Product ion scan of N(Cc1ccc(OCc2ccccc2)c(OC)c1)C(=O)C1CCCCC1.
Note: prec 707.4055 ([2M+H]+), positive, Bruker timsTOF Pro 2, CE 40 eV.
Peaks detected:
over 30%	91.0545 [C7H7+]; 227.1077 [C15H15O2+]
5 to 30%	112.1125 [C7H14N+]; 195.0810 [C14H11O+]; 354.2069 [C22H28NO3+]
up to 5%	111.0811 [C7H11O+]; 140.1071 [C8H14NO+]
Ion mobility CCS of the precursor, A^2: 272.4
